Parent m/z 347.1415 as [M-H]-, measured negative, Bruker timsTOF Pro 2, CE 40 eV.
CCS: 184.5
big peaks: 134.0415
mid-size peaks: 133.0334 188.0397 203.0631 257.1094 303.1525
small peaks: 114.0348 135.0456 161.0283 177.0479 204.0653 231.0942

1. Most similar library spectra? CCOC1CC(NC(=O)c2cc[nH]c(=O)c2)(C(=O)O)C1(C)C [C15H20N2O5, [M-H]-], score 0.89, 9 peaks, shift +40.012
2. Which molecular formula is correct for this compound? C18H21FN2O4
3. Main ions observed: 303.1525 C17H20FN2O2-; 257.1094 C15H14FN2O-; 231.0942 C13H12FN2O-; 203.0631 C11H8FN2O-; 188.0397 C10H5FN2O-; 161.0283 C9H4FNO-; 134.0415 C8H5FN-; 133.0334 C8H4FN-
4. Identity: 3-ethoxy-1-(5-fluoro-1H-indole-2-amido)-2,2-dimethylcyclobutane-1-carboxylic acid
5. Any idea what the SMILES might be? CCOC1CC(NC(=O)c2cc3cc(F)ccc3[nH]2)(C(=O)O)C1(C)C
